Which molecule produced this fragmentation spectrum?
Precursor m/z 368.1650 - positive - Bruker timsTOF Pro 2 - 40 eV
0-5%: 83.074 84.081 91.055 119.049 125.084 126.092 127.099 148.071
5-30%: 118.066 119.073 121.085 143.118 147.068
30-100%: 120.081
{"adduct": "[M+H]+", "formula": "C17H25N3O4S", "smiles": "CC(=O)N1CCC(NC(=O)CN(c2ccccc2C)S(C)(=O)=O)CC1"}
